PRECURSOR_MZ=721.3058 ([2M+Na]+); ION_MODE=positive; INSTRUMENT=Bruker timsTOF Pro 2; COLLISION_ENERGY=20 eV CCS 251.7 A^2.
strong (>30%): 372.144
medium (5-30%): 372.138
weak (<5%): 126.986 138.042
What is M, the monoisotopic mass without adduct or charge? 349.1572. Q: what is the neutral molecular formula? C16H23N5O2S. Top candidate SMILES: c1cc2c(s1)CCN(CCNC(=O)Nc1cnn(CCOC)c1)C2.
